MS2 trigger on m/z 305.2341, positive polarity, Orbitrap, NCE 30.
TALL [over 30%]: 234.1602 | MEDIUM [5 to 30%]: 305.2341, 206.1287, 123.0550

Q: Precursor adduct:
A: [M+H]+
Q: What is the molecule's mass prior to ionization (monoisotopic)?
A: 304.2263
Q: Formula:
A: C17H28N4O
Q: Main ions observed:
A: 234.1602 C13H20N3O+, 206.1287 C11H16N3O+, 123.0550 C6H7N2O+
Q: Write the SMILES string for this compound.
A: CCn1nccc1C(=O)N1CCCCC1CCN1CCCC1
Q: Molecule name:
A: 1-(1-ETHYL-1H-PYRAZOLE-5-CARBONYL)-2-[2-(PYRROLIDIN-1-YL)ETHYL]PIPERIDINE
